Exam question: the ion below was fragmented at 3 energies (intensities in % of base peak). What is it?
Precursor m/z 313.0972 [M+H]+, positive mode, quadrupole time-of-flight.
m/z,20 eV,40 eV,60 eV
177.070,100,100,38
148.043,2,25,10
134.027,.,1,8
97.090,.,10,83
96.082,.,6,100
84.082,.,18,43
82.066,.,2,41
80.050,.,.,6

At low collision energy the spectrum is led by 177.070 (C6H13N2O2S+); at high energy, 96.082 (C6H10N+) takes over.
1. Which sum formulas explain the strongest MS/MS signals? 177.070 C6H13N2O2S+; 148.043 C5H10NO2S+; 97.090 C6H11N+; 96.082 C6H10N+; 84.082 C5H10N+; 82.066 C5H8N+
2. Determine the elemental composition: C12H16N4O4S
3. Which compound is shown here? 1-{[3-(furan-2-yl)-1,2,4-oxadiazol-5-yl]methyl}piperidine-4-sulfonamide
4. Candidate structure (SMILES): O=S(N)(=O)C1CCN(Cc2nc(-c3ccco3)no2)CC1
